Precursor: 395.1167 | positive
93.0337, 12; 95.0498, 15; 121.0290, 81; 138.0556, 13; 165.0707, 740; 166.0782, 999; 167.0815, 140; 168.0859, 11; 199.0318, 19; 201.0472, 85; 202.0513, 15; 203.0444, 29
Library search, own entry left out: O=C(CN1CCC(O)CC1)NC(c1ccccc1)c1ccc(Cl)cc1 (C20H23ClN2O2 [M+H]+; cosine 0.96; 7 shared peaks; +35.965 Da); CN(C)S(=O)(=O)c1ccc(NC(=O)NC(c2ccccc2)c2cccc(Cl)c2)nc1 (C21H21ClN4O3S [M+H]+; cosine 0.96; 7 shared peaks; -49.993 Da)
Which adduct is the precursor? [M+H]+
Give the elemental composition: C22H19ClN2O3
Determine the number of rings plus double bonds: 14
Which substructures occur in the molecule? amide; benzene ring; aryl chloride
Structure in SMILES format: NC(=O)c1ccc(OCC(=O)NC(c2ccccc2)c2ccc(Cl)cc2)cc1
Which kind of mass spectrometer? Bruker timsTOF Pro 2
CE: 60 eV
CCS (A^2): 190.7
